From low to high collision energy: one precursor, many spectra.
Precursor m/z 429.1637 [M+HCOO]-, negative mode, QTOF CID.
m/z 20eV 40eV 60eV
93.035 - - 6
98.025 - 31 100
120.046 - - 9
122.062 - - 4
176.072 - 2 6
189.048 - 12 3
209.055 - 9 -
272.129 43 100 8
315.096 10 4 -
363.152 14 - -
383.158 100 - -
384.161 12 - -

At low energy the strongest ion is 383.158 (C19H22F3N2O3-), but at high energy 98.025 (C4H4NO2-) outgrows it.
Elemental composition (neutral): C19H23F3N2O3
Molecular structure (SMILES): c1cccc(CNC(=O)C2CC(=O)N(CC(F)(F)F)C2)c1OC1CCCC1
Compound: N-{[2-(cyclopentyloxy)phenyl]methyl}-5-oxo-1-(2,2,2-trifluoroethyl)pyrrolidine-3-carboxamide
